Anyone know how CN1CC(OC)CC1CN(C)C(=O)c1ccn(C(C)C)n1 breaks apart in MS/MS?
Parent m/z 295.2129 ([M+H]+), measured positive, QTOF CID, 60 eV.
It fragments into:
68.050 5 (C4H6N+)
79.055 4 (C6H7+)
80.049 17 (C5H6N+)
81.057 18 (C5H7N+)
82.065 19 (C5H8N+)
84.081 7 (C5H10N+)
94.066 20 (C6H8N+)
95.024 100 (C4H3N2O+)
96.081 31 (C6H10N+)
128.107 15 (C7H14NO+)
137.071 7 (C7H9N2O+)
CCS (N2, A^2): 169.8
